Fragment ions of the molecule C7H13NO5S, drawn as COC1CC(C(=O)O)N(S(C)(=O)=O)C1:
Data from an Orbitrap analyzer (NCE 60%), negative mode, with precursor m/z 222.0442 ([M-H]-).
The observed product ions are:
63.9619:100[O2S-] 66.0344:9[C4H4N-] 78.9854:51[CH3O2S-] 84.0450:2[C4H6NO-] 112.0399:26[C5H6NO2-] 144.0660:26[C6H10NO3-]
